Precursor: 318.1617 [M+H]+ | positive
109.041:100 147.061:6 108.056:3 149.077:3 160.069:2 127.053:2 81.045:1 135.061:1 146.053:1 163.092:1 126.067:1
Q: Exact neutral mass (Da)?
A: 317.1540
Q: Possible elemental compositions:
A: C17H20FN3O2 (+1.5 ppm), C15H25FNO3P (-3.7 ppm), C9H25ClFN7S (-6.5 ppm), C11H25ClFN3O4 (+8.4 ppm); 30 CHNOPSFCl formulas within 10 ppm
Q: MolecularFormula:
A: C17H20FN3O2
Q: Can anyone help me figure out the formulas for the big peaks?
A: 147.061 C10H8F+
Q: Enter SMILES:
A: Cn1cnc(C(=O)NCC2(c3ccc(F)cc3)CCOCC2)c1
Q: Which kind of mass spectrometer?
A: Bruker timsTOF Pro 2
Q: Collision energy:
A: 40 eV
Q: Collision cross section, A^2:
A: 178.1
